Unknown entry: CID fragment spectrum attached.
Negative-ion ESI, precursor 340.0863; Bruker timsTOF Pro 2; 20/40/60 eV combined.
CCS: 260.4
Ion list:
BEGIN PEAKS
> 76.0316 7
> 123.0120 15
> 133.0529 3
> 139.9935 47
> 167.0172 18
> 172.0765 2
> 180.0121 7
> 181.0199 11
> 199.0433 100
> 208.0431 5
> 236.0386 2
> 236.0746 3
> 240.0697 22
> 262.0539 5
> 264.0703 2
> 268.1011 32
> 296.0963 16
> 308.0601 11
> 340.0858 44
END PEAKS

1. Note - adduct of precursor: [M-H]-
2. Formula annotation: C15H19NO6S
3. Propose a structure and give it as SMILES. COCCS(=O)(=O)c1ccc(C(=O)N2CCCC2C(=O)O)cc1
4. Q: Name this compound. 1-[4-(2-methoxyethanesulfonyl)benzoyl]pyrrolidine-2-carboxylic acid
